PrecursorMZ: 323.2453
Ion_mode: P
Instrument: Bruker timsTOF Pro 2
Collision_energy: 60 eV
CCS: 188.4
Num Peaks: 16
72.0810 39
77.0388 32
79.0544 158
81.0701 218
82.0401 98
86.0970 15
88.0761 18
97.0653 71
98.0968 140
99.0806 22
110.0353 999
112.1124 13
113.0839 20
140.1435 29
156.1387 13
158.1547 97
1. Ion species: [M+H]+
2. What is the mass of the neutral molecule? 322.2369
3. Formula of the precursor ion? C17H31N4O2+
4. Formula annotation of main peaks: 110.0353 C4H4N3O+; 98.0968 C6H12N+; 82.0401 C3H4N3+; 81.0701 C6H9+; 79.0544 C6H7+
5. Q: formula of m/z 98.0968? C6H12N+
6. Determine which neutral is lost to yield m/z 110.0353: C13H27NO
7. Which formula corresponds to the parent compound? C17H30N4O2
8. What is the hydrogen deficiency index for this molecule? 5
9. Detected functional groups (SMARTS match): urea; pyrazole
10. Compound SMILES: CCCN(CC1CCCCO1)C(=O)Nc1cnn(C(C)(C)C)c1
11. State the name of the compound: 3-(1-tert-butyl-1H-pyrazol-4-yl)-1-[(oxan-2-yl)methyl]-1-propylurea
